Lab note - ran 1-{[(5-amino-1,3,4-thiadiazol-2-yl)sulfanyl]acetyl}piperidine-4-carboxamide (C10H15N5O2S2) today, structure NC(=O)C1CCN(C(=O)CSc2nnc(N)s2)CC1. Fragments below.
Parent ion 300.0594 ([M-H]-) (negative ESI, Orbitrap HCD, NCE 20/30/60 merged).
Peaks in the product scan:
41.0140 28
57.9751 999
66.0092 106
72.9747 23
97.9812 83
130.9611 109
171.9639 48
300.0593 467
